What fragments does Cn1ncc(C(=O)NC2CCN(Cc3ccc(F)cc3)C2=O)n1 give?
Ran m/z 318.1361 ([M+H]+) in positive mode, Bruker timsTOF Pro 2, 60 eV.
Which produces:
83.029 192
89.039 20 C7H5+
109.045 999 C7H6F+
110.035 110 C4H4N3O+
